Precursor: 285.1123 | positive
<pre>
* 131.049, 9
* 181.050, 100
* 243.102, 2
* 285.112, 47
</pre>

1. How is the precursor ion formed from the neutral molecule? [M+H]+
2. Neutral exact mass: 284.1049
3. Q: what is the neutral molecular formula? C17H16O4
4. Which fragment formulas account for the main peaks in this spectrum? 181.050 C9H9O4+, 131.049 C9H7O+
5. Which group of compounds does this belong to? Linear 1,3-diarylpropanoids / Chalcones and dihydrochalcones
6. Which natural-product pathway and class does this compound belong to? Shikimates and Phenylpropanoids / Flavonoids
7. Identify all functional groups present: ketone, phenol, methoxy, benzene ring
8. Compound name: Flavokawain b
9. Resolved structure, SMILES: COc1cc(O)c(C(=O)C=Cc2ccccc2)c(OC)c1
10. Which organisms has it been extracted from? Piper methysticum, Piper majusculum, Persicaria ferruginea, Alpinia zerumbet, among others
11. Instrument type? Orbitrap ID-X
12. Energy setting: NCE 20
